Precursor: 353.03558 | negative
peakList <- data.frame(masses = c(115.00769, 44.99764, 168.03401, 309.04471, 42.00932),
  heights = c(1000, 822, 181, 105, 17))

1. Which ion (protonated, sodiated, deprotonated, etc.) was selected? [M+HCOO]-
2. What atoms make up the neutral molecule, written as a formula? C8H8N10S2
3. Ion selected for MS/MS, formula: C9H9N10O2S2-
4. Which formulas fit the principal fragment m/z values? 309.04471 C8H9N10S2-
5. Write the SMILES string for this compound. Cn1nnnc1Sc1ccc(Sc2nnnn2C)nn1
6. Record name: 3,6-bis[(1-methyl-1H-tetraazol-5-yl)sulfanyl]pyridazine
7. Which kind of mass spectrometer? Orbitrap ID-X
8. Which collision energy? NCE 15%
